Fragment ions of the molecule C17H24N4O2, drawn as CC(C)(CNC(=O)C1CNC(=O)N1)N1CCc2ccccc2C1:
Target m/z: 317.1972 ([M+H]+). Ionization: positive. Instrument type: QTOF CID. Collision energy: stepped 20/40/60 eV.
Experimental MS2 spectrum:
intense (over 30%):
85.0396 [C3H5N2O+], 134.0968 [C9H12N+], 155.0818 [C7H11N2O2+], 184.1085 [C8H14N3O2+], 317.1980 [C17H25N4O2+]
moderate (5 to 30%):
72.0809 [C4H10N+], 105.0699 [C8H9+], 117.0702 [C9H9+]
faint (up to 5%):
91.0543 [C7H7+], 101.0347 [C3H5N2O2+], 115.0543 [C9H7+], 119.0727 [C8H9N+], 139.0864 [C7H11N2O+]
